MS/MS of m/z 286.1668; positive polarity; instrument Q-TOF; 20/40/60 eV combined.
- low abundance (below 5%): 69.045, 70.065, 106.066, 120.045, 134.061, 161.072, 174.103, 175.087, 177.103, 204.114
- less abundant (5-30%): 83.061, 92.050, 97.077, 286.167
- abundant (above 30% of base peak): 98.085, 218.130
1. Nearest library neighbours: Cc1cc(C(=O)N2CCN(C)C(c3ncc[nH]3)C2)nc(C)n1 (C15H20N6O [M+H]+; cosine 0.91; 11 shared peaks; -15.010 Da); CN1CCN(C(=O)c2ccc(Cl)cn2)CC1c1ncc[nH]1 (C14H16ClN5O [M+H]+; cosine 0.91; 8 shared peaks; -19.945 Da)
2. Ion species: [M+H]+
3. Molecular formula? C15H19N5O
4. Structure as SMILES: O=C(c1ncccc1C)N1CCN(C)C(c2ncc[nH]2)C1
